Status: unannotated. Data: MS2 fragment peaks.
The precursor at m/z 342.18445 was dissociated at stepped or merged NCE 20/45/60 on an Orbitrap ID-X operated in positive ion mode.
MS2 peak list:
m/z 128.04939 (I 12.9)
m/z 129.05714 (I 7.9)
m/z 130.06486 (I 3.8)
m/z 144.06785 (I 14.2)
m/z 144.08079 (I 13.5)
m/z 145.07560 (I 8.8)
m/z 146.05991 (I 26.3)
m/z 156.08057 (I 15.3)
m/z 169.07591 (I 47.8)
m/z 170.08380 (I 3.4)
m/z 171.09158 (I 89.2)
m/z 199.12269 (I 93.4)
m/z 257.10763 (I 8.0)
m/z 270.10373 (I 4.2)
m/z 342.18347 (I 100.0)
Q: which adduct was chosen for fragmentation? [M]+. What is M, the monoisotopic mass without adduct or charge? 342.1844. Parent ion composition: C22H22N4+. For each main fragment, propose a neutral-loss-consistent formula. 171.09158 C11H11N2+, 169.07591 C11H9N2+, 156.08057 C11H10N+, 144.06785 C9H8N2+, 128.04939 C9H6N+. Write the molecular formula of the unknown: C22H22N4. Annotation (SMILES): CCn1c(=NN=c2ccc3ccccc3n2CC)ccc2ccccc21.
